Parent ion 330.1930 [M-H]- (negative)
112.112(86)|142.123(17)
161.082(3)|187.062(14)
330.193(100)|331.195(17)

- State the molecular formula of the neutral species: C17H25N5O2
- Which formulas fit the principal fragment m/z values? 187.062 C9H7N4O-, 142.123 C8H16NO-, 112.112 C7H14N-
- Key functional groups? urea, pyridine, pyrazole
- 2D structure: C1CCOC(C(C)C)CN1C(=O)Nc1cnc2c(c1)c(C)nn2C
- Assigned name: N-{1,3-dimethyl-1H-pyrazolo[3,4-b]pyridin-5-yl}-2-(propan-2-yl)-1,4-oxazepane-4-carboxamide
- Instrument: Bruker timsTOF Pro 2
- CE: 20 eV
- CCS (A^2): 198.0
